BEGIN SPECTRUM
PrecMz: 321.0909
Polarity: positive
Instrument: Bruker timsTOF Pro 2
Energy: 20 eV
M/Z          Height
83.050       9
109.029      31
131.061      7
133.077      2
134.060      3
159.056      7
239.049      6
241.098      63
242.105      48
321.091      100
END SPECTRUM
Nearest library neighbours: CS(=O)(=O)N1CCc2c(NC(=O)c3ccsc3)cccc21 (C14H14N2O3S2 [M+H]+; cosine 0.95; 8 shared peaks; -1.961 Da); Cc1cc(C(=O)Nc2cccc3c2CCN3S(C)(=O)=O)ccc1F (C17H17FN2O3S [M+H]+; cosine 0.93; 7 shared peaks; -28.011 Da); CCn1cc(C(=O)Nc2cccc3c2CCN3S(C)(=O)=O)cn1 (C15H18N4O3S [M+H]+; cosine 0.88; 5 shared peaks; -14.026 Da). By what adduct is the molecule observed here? [M+H]+. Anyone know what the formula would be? C15H16N2O4S. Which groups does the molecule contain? amide, aniline nitrogen, sulfonamide, benzene ring, furan. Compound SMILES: Cc1occc1C(=O)Nc1cccc2c1CCN2S(C)(=O)=O. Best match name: N-(1-methanesulfonyl-2,3-dihydro-1H-indol-4-yl)-2-methylfuran-3-carboxamide.
